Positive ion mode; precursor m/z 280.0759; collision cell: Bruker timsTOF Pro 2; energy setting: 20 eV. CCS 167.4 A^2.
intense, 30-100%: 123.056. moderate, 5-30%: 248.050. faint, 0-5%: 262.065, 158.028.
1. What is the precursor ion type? [M+H]+
2. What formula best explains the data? C12H13N3O3S
3. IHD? 8
4. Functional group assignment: ester, amide, methoxy, thiophene, pyrazole
5. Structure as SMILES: c1c(CC)n[nH]c1C(=O)Nc1cc(C(=O)OC)cs1
